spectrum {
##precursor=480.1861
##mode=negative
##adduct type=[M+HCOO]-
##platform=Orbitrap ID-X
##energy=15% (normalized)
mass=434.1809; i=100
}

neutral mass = 435.1882
formula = C21H24F3N5O2
precursor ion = C22H25F3N5O4-
smiles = C(F)(F)(F)c1ccc(NC(=O)N2CCc3nc(CNC(=O)C4CCC4)n(C)c3C2)cc1
